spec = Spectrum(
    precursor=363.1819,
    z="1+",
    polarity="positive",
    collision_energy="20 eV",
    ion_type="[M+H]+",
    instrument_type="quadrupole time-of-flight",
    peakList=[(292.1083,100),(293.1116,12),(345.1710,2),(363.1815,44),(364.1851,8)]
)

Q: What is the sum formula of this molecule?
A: C21H22N4O2
Q: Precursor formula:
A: C21H23N4O2+
Q: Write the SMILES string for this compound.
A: Cc1cccn2c(=O)cc(CNc3ccccc3C(=O)N3CCCC3)nc12
